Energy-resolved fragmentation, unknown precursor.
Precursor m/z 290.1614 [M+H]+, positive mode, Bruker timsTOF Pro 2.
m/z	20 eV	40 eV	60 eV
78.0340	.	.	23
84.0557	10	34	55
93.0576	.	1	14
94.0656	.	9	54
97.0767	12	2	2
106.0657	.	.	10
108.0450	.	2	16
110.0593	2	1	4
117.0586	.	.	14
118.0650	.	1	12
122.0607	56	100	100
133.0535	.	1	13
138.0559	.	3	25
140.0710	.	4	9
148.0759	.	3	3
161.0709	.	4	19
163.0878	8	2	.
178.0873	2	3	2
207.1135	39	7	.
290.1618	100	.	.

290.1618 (C14H20N5O2+) rules the low-energy spectrum, and 122.0607 (C7H8NO+) rules the high-energy one.
1. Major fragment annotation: 207.1135 C11H15N2O2+, 161.0709 C9H9N2O+, 138.0559 C7H8NO2+, 133.0535 C6H5N4+, 122.0607 C7H8NO+, 118.0650 C8H8N+, 117.0586 C8H7N+, 108.0450 C6H6NO+
2. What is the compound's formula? C14H19N5O2
3. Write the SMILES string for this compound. COc1ccc(C2OCCC2NCc2cnnn2C)cn1
4. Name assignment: (2R,3S)-2-(6-methoxypyridin-3-yl)-N-[(1-methyl-1H-1,2,3-triazol-5-yl)methyl]oxolan-3-amine
